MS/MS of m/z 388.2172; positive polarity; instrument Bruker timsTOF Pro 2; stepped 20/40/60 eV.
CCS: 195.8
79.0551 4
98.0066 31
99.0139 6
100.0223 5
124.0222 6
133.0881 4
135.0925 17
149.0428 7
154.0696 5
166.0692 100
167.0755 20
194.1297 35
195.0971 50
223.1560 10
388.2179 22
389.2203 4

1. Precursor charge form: [M+H]+
2. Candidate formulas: C20H29N5OS (+1.7 ppm), C16H29N5O6 (-4.8 ppm), C15H35FN3O3PS (-5.6 ppm), C12H28ClF2N9O (+6.7 ppm), C11H28F2N9O2P (+7.1 ppm); 54 CHNOPSFCl formulas within 10 ppm
3. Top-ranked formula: C20H29N5OS
4. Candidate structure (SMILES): Cc1c(C2C(CNCc3cnc(C4CCCC4)s3)CC(=O)N2C)cnn1C
